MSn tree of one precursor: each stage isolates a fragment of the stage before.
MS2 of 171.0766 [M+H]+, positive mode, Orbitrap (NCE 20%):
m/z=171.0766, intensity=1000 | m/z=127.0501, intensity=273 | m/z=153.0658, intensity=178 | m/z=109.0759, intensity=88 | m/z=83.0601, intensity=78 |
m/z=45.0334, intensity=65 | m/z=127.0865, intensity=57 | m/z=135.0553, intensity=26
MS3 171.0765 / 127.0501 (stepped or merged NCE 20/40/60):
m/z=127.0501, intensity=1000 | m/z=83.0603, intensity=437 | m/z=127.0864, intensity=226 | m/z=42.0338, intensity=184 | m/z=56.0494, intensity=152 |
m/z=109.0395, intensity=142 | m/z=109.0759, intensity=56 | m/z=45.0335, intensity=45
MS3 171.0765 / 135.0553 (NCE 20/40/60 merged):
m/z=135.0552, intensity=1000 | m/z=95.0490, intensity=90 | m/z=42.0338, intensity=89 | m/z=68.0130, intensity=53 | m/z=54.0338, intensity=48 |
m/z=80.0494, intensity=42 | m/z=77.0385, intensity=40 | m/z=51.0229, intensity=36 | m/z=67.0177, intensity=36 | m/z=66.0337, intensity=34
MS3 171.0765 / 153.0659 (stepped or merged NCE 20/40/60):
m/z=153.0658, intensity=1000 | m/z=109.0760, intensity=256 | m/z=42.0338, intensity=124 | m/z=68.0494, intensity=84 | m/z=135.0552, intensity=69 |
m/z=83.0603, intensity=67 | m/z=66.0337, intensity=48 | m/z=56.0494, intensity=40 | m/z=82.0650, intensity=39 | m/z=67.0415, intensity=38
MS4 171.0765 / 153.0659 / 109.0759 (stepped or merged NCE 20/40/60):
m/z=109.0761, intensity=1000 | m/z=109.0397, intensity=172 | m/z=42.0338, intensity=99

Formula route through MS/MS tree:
C7H11N2O3+, minus C2H4O gives C5H7N2O2+
C7H11N2O3+, minus H4O2 gives C7H7N2O+
C7H11N2O3+, minus H2O gives C7H9N2O2+, minus CO2 gives C6H9N2+
Question: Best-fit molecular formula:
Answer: C7H10N2O3
Question: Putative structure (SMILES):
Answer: n1c(C)c(C(=O)O)cn1CCO
